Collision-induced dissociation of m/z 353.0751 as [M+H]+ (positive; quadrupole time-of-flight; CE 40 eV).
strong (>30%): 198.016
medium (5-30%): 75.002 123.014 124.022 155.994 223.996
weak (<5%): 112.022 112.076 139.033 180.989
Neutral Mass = 352.0664
Precursor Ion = C14H17N4O3S2+
Formula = C14H16N4O3S2
Groups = carboxylic acid; urea; thiophene
Smiles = C1CC(NC(=O)Nc2nc(-c3sccc3C)ns2)CC1C(=O)O
